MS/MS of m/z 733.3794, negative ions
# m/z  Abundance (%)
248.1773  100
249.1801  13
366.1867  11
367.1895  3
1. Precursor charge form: [2M-H]-
2. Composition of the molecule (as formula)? C18H29N3O3S
3. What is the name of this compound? 4-cyclohexyl-N-[1-(1,1-dioxo-1lambda6-thiolan-3-yl)-3-methyl-1H-pyrazol-5-yl]butanamide
4. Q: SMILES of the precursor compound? Cc1cc(NC(=O)CCCC2CCCCC2)n(C2CCS(=O)(=O)C2)n1
5. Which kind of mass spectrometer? Bruker timsTOF Pro 2
6. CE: 40 eV
7. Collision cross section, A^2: 275.4
